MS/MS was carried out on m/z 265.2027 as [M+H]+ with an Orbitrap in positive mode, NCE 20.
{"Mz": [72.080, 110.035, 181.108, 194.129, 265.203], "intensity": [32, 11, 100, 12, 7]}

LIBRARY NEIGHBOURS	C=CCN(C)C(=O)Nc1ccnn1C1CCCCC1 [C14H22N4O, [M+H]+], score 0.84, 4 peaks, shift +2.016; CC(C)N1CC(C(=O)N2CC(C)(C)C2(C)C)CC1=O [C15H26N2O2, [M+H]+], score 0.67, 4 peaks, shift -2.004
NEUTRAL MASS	264.1950
FORMULA	C14H24N4O
FRAGMENTS	194.129 C10H16N3O+; 181.108 C8H13N4O+; 72.080 C4H10N+
SMILES	CC(C)CC(C)n1nccc1NC(=O)N1CC(C)C1
